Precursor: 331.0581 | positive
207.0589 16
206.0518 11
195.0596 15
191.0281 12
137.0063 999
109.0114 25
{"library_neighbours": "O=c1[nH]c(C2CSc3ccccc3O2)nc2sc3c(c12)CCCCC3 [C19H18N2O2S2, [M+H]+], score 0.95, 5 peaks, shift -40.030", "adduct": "[M+H]+", "formula": "C16H14N2O2S2", "smiles": "Cc1sc2nc(C3CSc4ccccc4O3)[nH]c(=O)c2c1C", "name": "2-(2,3-dihydro-1,4-benzoxathiin-2-yl)-5,6-dimethyl-3H,4H-thieno[2,3-d]pyrimidin-4-one", "instrument": "Bruker timsTOF Pro 2", "collision_energy": "40 eV", "ccs": "170.2"}
